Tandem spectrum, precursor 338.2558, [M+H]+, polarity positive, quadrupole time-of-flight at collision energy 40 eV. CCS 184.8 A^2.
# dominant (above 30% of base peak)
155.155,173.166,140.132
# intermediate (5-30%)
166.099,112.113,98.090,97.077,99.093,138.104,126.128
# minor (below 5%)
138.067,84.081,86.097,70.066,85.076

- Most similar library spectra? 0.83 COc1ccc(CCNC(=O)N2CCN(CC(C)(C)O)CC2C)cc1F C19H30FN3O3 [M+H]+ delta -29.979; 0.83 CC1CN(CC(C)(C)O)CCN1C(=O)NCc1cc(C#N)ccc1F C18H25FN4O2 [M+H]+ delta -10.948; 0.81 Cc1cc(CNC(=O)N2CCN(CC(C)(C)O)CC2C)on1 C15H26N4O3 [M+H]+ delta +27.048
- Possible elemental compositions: C17H31N5O2 (+2.2 ppm), C15H36N3O3P (-2.7 ppm), C12H32ClN9 (+4.8 ppm), C16H35NO6 (+6.2 ppm), C14H35N5O2S (-7.8 ppm); 10 CHNOPSFCl formulas within 10 ppm
- What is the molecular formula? C17H31N5O2
- Can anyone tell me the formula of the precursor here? C17H32N5O2+
- Top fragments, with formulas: 173.166 C9H21N2O+, 166.099 C8H12N3O+, 155.155 C9H19N2+, 140.132 C8H16N2+, 138.104 C7H12N3+, 112.113 C7H14N+, 99.093 C5H11N2+, 97.077 C5H9N2+
- For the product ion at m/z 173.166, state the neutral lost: C8H11N3O
- Elucidated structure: CCn1nc(C)c(NC(=O)N2CCN(CC(C)(C)O)CC2C)c1C
